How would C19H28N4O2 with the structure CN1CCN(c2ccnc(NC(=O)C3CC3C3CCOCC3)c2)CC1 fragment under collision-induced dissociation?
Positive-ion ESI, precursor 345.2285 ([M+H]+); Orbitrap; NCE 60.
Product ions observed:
over 30%: m/z 193.1447 [C10H17N4+]
5 to 30%: m/z 55.0178 [C3H3O+]	58.0651 [C3H8N+]	70.0650 [C4H8N+]	79.0541 [C6H7+]	95.0603 [C5H7N2+]	97.0759 [C5H9N2+]	109.0647 [C7H9O+]	133.0759 [C8H9N2+]	135.0916 [C8H11N2+]	136.0868 [C7H10N3+]	136.0994 [C8H12N2+]	148.0868 [C8H10N3+]	176.1183 [C10H14N3+]	194.1287	219.1241 [C11H15N4O+]
up to 5%: m/z 67.0541 [C5H7+]	81.0698 [C6H9+]	91.0541 [C7H7+]	162.0662 [C8H8N3O+]
